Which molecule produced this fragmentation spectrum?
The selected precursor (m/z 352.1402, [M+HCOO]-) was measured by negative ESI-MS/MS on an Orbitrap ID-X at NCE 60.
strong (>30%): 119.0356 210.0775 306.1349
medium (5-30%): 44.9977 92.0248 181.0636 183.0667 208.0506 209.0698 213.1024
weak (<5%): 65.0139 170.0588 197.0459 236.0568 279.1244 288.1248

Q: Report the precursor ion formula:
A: C18H18N5O3-
Q: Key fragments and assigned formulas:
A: 306.1349 C17H16N5O-, 236.0568 C12H6N5O-, 210.0775 C11H8N5-, 119.0356 C5H3N4-
Q: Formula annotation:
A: C17H17N5O
Q: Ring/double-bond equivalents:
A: 12
Q: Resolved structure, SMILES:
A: O=C(Nc1cccc(-c2ccc3nncn3n2)c1)C1CCCC1
